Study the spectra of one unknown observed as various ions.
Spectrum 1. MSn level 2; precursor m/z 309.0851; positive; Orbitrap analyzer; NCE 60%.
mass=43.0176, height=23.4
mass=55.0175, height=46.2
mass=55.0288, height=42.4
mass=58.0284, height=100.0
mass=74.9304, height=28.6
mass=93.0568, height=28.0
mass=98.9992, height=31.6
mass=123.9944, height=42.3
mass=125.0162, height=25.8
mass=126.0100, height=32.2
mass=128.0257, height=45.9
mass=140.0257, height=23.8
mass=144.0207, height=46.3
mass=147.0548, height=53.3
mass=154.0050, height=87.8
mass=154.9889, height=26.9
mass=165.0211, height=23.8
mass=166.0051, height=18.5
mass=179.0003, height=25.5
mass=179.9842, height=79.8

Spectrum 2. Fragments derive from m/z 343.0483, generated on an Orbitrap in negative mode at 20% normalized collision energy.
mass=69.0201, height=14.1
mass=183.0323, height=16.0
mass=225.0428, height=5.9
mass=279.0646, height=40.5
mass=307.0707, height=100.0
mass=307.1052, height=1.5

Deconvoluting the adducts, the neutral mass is 308.0778 from 309.0851 as [M+H]+, 308.0789 from 343.0483 as [M+Cl]-.
formula	C12H13ClN6O2
fragments	from the [M+Cl]- precursor, 307.0707 C12H12ClN6O2-; 183.0323 C8H8ClN2O-; 69.0201 CHN4-
smiles	CNC(=O)c1cc(NC(=O)CCn2cnnn2)ccc1Cl
